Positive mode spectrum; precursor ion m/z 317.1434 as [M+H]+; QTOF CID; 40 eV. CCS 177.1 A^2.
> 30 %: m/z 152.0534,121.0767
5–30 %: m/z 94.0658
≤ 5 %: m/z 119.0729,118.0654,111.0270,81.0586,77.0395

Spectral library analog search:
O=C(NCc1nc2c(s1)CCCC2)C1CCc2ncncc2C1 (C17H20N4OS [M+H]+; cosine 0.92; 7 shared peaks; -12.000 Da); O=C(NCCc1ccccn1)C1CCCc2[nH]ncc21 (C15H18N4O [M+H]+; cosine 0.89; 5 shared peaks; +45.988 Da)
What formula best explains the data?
C16H20N4OS
Write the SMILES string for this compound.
O=C(NCc1nc2c(s1)CCCC2)C1CCc2cn[nH]c2C1
